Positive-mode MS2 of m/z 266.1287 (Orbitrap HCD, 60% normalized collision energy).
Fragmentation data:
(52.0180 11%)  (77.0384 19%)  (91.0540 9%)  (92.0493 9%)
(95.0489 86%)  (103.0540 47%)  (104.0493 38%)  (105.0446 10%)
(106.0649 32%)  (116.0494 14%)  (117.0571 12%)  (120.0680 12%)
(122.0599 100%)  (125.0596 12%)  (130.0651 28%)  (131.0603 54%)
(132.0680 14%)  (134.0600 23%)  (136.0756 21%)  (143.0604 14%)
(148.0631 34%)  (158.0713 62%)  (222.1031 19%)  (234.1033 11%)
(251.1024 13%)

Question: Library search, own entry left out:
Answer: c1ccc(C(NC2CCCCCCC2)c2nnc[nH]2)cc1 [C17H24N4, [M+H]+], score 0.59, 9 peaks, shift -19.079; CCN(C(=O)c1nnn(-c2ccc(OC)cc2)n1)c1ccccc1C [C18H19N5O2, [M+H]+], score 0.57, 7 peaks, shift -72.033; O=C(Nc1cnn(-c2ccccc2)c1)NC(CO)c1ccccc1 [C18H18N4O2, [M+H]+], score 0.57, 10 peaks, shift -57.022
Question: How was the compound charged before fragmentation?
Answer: [M+H]+
Question: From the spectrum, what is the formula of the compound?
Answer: C16H15N3O
Question: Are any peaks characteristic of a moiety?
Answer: 77.0384 = phenyl
Question: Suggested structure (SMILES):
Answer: COc1ccc(Nc2ccn(-c3ccccc3)n2)cc1
